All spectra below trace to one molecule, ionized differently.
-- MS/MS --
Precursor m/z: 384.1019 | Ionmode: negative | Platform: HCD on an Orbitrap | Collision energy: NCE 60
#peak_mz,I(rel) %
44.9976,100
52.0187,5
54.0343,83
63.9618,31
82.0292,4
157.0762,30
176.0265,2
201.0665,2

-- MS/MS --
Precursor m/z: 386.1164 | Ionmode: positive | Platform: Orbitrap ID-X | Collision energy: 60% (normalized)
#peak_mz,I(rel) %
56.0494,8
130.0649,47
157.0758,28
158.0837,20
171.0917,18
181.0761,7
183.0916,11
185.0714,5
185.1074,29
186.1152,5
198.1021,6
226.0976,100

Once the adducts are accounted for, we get 385.1092 from 384.1019 as [M-H]-, 385.1091 from 386.1164 as [M+H]+.
Chemical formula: C19H19N3O4S. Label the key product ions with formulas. from the [M-H]- precursor, 82.0292 C4H4NO-, 63.9618 O2S-, 54.0343 C3H4N-, 52.0187 C3H2N-. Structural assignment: Cn1nc(-c2ccccc2)cc1C(=O)N1CC(S(=O)(=O)Cc2ccco2)C1.
